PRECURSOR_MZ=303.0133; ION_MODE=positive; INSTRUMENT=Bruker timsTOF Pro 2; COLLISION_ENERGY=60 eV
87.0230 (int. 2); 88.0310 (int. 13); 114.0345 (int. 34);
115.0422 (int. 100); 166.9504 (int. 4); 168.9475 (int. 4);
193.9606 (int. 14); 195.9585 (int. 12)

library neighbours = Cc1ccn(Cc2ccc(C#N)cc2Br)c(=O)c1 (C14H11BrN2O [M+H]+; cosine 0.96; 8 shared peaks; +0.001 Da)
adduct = [M+H]+
formula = C14H11BrN2O
groups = nitrile; benzene ring; pyridine; aryl bromide
smiles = O=c1c(C)cccn1Cc1ccc(C#N)cc1Br
